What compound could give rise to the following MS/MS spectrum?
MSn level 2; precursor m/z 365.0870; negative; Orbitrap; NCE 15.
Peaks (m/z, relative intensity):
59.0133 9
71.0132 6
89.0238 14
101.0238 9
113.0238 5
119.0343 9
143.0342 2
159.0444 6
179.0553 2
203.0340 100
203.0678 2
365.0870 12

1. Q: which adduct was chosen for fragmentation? [M-H]-
2. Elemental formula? C17H18O9
3. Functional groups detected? carboxylic acid; alcohol; glycoside; benzene ring; furan
4. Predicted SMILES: O1C(CO)C(O)C(O)C(O)C1Oc1c(C=CC(=O)O)ccc2occc12
5. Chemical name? Isopsoralenoside
